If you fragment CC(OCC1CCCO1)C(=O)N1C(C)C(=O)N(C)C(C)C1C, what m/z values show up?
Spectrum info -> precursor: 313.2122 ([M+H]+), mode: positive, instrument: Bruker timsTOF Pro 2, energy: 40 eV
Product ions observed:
# Peak m/z	rel. int.	assignment
114.0920	1.00	C6H12NO+
85.0648	0.72	C5H9O+
155.1184	0.56	C8H15N2O+
182.0186	0.38
157.1343	0.37	C8H17N2O+
127.1237	0.33	C7H15N2+
100.0763	0.29	C5H10NO+
86.0967	0.23	C5H12N+
67.0541	0.19	C5H7+
184.0135	0.15
126.0347	0.12
183.1495	0.11	C10H19N2O+
84.0811	0.09	C5H10N+
129.1397	0.09	C7H17N2+
